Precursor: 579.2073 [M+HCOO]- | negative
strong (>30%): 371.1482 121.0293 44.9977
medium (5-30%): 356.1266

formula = C27H34O11
fragments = 371.1482 C21H23O6-, 356.1266 C20H20O6-, 121.0293 C7H5O2-, 44.9977 CHO2-
rdbe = 11
class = Lignans, neolignans and related compounds > Lignan glycosides
np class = Shikimates and Phenylpropanoids > Lignans > Furofuranoid lignans
groups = alcohol; methoxy; glycoside; benzene ring
smiles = COc1ccc(C2OCC3C(c4ccc(OC5OC(CO)C(O)C(O)C5O)c(OC)c4)OCC23)cc1OC
name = Phillyrin
instrument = Orbitrap ID-X
collision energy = NCE 15/20/60 merged
